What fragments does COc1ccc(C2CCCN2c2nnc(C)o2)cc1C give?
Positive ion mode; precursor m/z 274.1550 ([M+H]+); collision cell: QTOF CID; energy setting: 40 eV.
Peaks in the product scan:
Big peaks (above 30% of base peak): 105.071, 145.066, 160.089, 175.113
Mid-size peaks (5-30%): 117.071, 121.065, 128.063, 129.070, 133.066, 135.081, 143.086, 159.081
